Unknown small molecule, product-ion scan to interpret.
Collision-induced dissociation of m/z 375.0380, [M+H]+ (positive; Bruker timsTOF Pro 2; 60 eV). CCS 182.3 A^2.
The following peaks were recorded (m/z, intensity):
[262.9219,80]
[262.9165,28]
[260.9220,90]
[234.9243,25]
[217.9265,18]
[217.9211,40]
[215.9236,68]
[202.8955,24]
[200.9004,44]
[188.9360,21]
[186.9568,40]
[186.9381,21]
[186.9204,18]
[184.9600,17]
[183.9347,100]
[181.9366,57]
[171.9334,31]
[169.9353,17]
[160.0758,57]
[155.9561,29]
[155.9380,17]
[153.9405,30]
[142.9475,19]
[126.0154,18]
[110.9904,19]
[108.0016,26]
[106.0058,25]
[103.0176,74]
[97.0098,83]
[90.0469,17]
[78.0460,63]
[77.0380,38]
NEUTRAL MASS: 374.0300
PRECURSOR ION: C14H20BrN2O3S+
FRAGMENTS: 260.9220 C8H6BrO3S+; 215.9236 C7H5BrOS+; 200.9004 C6H2BrOS+; 181.9366 C7H3BrO+; 78.0460 C6H6+
DIAGNOSTIC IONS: 77.0380 = phenyl
FORMULA: C14H19BrN2O3S
RDBE: 6
GROUPS: amide, sulfone, secondary amine, benzene ring, piperazine, aryl bromide
SMILES: CC1CN(C(=O)c2ccc(Br)c(S(C)(=O)=O)c2)CC(C)N1
